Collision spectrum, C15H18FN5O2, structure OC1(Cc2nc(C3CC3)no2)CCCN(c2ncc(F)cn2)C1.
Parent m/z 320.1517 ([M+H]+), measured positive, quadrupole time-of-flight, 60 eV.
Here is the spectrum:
77.039, 24
79.055, 11 = C6H7+
94.065, 6 = C6H8N+
97.020, 32 = C4H2FN2+
99.035, 9 = C4H4FN2+
114.047, 39 = C4H5FN3+
124.031, 17 = C5H3FN3+
126.047, 42 = C5H5FN3+
138.047, 7 = C6H5FN3+
150.047, 10 = C7H5FN3+
151.055, 10
152.063, 31 = C7H7FN3+
164.063, 21 = C8H7FN3+
166.079, 10 = C8H9FN3+
176.063, 41 = C9H7FN3+
177.070, 27
178.077, 9 = C9H9FN3+
190.079, 13 = C10H9FN3+
192.094, 100 = C10H11FN3+
207.105, 6
